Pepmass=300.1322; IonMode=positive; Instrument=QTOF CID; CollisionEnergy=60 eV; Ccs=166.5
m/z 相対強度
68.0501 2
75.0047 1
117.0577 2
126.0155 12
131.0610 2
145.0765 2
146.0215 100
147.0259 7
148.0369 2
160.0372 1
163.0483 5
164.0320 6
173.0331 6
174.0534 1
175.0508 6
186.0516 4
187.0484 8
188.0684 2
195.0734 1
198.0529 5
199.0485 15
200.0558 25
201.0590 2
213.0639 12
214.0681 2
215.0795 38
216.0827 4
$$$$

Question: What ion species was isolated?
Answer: [M+H]+
Question: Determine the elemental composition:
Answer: C14H16F3N3O
Question: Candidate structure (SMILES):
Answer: O=C(NC1CC1)C1CCCN1c1ccc(C(F)(F)F)cn1
